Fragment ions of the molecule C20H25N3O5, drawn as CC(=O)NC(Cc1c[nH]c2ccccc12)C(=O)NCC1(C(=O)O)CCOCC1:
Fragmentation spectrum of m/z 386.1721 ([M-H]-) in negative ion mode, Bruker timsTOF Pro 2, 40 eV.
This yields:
high [>30%]	115.051 158.082 244.109
mid [5-30%]	73.040 185.072 97.040 386.172 257.113
low [<5%]	202.099 129.055 199.087 171.113 142.065
Collision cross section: 186.4
